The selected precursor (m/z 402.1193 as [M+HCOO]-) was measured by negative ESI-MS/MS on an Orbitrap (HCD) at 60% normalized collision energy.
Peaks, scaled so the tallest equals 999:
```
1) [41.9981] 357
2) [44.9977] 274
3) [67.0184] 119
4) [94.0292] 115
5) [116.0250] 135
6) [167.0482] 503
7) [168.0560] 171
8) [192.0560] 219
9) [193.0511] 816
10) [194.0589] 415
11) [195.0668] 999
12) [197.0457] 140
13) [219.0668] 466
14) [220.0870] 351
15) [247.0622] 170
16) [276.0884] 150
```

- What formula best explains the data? C20H15N5O2
- Structure, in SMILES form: C#CCNC(=O)c1cc(-c2cccnc2)nc2c1cnn2Cc1ccco1
